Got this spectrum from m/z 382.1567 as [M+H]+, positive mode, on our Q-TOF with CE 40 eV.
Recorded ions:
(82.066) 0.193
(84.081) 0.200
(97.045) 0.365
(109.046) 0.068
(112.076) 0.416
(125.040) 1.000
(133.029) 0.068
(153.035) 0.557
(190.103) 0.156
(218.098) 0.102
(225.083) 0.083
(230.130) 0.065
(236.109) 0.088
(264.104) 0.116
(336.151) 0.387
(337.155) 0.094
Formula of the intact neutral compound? C21H20FN3O3
How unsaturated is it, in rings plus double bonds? 13
Propose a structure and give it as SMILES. O=C(O)C(c1ccccc1F)N1CCC(c2nc(-c3ccccc3)no2)CC1
Known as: 2-(2-fluorophenyl)-2-[4-(3-phenyl-1,2,4-oxadiazol-5-yl)piperidin-1-yl]acetic acid
